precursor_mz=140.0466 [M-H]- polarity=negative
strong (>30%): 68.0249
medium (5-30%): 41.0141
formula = C5H7N3O2
fragments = 68.0249 C2H2N3-
smiles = O=C(O)CCn1cncn1
instrument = Orbitrap ID-X
collision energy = NCE 60%
